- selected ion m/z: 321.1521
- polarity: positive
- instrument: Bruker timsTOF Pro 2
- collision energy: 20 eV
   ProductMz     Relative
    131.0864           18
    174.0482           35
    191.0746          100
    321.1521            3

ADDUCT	[M+H]+
FORMULA	C16H18F2N4O
PRECURSOR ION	C16H19F2N4O+
SMILES	CC1(NC(=O)Nc2ccn(CC(F)F)n2)Cc2ccccc2C1
